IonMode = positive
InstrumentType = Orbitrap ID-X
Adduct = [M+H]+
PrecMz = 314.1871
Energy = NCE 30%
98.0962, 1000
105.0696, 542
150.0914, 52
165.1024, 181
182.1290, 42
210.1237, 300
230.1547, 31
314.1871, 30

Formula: C18H23N3O2
Smiles: Cc1noc(C2(NC(=O)Cc3ccccc3C)CCCCC2)n1
